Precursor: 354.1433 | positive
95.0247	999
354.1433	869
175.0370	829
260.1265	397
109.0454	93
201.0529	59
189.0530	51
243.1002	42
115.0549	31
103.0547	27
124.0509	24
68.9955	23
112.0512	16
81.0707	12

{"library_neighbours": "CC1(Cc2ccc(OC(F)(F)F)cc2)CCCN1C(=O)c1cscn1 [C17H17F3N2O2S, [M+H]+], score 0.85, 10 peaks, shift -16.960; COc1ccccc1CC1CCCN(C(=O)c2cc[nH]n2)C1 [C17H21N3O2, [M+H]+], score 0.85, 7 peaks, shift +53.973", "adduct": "[M+H]+", "neutral_mass": "353.1351", "formula": "C17H18F3N3O2", "fragments": "260.1265 C13H17F3NO+; 201.0529 C10H8F3O+; 175.0370 C8H6F3O+", "groups": "amide, benzene ring, pyrrolidine, pyrazole, trifluoromethyl", "smiles": "CC1(Cc2ccc(OC(F)(F)F)cc2)CCCN1C(=O)c1cn[nH]c1", "instrument": "Bruker timsTOF Pro 2", "collision_energy": "20/40/60 eV combined", "ccs": "176.2"}
